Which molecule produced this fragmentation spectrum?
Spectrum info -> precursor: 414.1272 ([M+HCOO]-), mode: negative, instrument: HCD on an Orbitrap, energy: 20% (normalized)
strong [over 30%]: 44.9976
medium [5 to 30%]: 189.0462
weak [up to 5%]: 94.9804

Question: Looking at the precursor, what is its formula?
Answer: C21H18F2N3O4-
Question: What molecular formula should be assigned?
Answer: C20H17F2N3O2
Question: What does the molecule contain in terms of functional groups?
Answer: amide; benzene ring; aryl fluoride
Question: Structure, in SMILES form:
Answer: c1(F)ccc(-c2ccc(OCCNC(=O)Cc3ccc(F)cc3)nn2)cc1
